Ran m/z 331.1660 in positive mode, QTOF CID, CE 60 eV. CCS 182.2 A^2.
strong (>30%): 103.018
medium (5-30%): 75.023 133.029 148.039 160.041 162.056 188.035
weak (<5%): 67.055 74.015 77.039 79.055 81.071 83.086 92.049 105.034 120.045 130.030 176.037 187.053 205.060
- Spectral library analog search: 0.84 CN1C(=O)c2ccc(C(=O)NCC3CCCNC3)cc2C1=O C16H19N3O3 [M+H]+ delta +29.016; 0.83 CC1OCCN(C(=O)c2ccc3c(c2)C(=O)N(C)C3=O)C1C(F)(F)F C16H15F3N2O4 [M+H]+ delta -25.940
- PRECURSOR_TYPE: [M+H]+
- So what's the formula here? C18H22N2O4
- Elucidated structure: CCC(NC(=O)c1ccc2c(c1)C(=O)N(C)C2=O)C1CCOCC1
- What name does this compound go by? 2-methyl-N-[1-(oxan-4-yl)propyl]-1,3-dioxo-2,3-dihydro-1H-isoindole-5-carboxamide
